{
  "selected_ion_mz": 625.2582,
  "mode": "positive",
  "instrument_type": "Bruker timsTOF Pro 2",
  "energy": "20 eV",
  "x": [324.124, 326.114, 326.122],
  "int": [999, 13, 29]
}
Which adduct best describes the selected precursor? [2M+Na]+
Best-fit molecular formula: C14H23NO4S
Which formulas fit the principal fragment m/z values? 324.124 C14H23NNaO4S+
